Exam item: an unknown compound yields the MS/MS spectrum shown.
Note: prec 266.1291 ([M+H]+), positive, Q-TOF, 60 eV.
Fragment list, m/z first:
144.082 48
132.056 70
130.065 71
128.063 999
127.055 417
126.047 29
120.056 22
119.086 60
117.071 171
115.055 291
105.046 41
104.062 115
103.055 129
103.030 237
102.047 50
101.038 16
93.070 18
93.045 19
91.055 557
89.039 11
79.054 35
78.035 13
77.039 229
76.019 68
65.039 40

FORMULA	C16H15N3O
SMILES	c12ccccc1CCN(c1cccc(C#N)n1)C2CO
